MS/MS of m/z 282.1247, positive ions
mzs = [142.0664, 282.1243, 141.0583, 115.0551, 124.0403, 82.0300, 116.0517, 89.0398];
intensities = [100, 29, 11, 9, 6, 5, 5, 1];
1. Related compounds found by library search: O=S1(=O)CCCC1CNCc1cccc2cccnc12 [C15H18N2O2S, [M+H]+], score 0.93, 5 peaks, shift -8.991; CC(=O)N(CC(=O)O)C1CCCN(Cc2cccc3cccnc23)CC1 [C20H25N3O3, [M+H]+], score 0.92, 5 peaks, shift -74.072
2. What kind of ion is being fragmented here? [M+H]+
3. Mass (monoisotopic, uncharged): 281.1164
4. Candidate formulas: C13H16FN3O3 (-0.5 ppm), C15H20ClNO2 (-3.0 ppm), C16H15N3O2 (+3.5 ppm), C13H19ClF3N (+5.7 ppm), C12H21ClFNO3 (-7.0 ppm); 21 CHNOPSFCl formulas within 10 ppm
5. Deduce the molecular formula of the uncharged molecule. C16H15N3O2
6. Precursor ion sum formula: C16H16N3O2+
7. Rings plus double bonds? 11
8. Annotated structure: Cc1onc(C)c1C(=O)NCc1cccc2cccnc12
9. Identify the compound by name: 3,5-dimethyl-N-[(quinolin-8-yl)methyl]-1,2-oxazole-4-carboxamide
10. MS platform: Bruker timsTOF Pro 2
11. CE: 20/40/60 eV combined
12. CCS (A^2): 165.2
